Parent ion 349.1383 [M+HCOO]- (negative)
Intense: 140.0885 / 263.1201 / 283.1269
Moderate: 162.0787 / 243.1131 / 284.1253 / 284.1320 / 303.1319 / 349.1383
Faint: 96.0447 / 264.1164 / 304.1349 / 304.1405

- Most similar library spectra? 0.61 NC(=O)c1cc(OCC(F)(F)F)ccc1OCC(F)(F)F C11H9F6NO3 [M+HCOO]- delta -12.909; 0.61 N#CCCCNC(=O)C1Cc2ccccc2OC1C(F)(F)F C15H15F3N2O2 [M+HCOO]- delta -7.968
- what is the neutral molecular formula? C14H19F3N2O2
- Major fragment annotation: 283.1269 C14H17F2N2O2-; 263.1201 C14H16FN2O2-; 140.0885 C8H11FN-
- SMILES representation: O=C(NCc1ccco1)NC1CCCCC1CC(F)(F)F
- Instrument: Bruker timsTOF Pro 2
- Which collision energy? 20 eV
- Collision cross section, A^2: 188.7
